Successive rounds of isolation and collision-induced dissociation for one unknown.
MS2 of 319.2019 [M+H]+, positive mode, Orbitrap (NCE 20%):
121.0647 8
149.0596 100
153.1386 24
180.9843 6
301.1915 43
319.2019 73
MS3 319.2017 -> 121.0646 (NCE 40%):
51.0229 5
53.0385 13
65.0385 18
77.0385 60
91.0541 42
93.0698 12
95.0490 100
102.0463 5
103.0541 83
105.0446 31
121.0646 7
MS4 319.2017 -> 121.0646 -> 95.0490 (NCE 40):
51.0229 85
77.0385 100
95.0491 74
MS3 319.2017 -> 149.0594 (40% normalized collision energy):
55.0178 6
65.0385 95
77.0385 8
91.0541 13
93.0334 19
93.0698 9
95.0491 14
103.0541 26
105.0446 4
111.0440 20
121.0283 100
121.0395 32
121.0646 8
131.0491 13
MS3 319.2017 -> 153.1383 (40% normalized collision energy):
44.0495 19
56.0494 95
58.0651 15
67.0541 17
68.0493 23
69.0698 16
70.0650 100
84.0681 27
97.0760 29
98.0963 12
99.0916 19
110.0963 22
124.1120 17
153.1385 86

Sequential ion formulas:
C18H27N2O3+ -(C10H18N2O2)-> C8H9O+ -(C2H2)-> C6H7O+
C18H27N2O3+ -(C9H18N2O)-> C9H9O2+
C18H27N2O3+ -(C9H10O3)-> C9H17N2+
1. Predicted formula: C18H26N2O3
2. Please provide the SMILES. CCOc1ccccc1C(=O)N1CCN(CC(O)C2CC2)CC1
